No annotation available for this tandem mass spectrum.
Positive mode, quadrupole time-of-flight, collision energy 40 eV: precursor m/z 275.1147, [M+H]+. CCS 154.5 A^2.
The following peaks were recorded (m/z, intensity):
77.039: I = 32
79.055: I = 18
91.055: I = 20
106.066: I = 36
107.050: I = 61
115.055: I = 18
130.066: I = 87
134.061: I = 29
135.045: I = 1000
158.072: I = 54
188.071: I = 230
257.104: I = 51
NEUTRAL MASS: 274.1066
PRECURSOR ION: C13H15N4O3+
FRAGMENTS: 257.104 C13H13N4O2+, 188.071 C11H10NO2+, 135.045 C8H7O2+, 130.066 C9H8N+, 107.050 C7H7O+
NEUTRAL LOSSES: H2O (water) to 257.104
DIAGNOSTIC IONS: 91.055 = benzyl/tropylium; 77.039 = phenyl
FORMULA: C13H14N4O3
RDBE: 9
GROUPS: carboxylic acid; amide; benzene ring
SMILES: O=C(CCn1cncn1)NCc1cccc(C(=O)O)c1
